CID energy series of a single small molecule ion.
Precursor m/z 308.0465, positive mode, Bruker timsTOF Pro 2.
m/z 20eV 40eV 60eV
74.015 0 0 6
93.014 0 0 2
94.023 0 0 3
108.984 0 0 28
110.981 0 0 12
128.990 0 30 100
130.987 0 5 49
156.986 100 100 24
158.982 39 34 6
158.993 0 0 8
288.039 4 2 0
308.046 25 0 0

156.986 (C7H3ClFO+) dominates at low energy and 128.990 (C6H3ClF+) at high energy.
1. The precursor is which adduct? [M+H-NH3]+
2. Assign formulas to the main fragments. 156.986 C7H3ClFO+; 128.990 C6H3ClF+; 108.984 C6H2Cl+
3. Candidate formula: C13H13ClF4N2O
4. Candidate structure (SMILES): NC1CCC(C(F)(F)F)N(C(=O)c2cccc(F)c2Cl)C1
5. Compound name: 1-(2-chloro-3-fluorobenzoyl)-6-(trifluoromethyl)piperidin-3-amine
